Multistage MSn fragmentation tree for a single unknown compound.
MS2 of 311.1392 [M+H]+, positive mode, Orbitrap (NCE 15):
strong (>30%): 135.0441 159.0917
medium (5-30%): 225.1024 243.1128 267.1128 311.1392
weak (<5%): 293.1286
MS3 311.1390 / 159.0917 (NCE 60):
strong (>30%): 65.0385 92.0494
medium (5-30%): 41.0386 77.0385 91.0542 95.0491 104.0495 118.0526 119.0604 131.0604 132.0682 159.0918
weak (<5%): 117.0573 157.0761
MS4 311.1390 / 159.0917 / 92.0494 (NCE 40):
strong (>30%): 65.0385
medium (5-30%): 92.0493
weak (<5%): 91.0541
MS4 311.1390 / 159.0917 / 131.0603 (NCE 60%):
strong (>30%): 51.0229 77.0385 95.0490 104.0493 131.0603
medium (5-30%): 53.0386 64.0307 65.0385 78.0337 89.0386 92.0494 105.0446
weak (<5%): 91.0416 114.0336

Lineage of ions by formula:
C18H19N2O3+, minus C8H8O3 gives C10H11N2+, minus C4H5N gives C6H6N+
C18H19N2O3+, minus C8H8O3 gives C10H11N2+, minus C2H4 gives C8H7N2+
1. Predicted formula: C18H18N2O3
2. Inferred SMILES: O=C(c1cccc(OC)c1)N1c2ccccc2NC(=O)CC1C
